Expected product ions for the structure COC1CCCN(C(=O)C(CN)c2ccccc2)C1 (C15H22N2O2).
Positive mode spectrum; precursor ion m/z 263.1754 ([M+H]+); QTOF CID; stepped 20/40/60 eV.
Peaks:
30-100% at m/z 84.082 116.108 216.139 246.150 263.176.
5-30% at m/z 91.055 103.055 142.087 234.150.
0-5% at m/z 70.066 82.066 184.112.
CCS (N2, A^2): 162.3
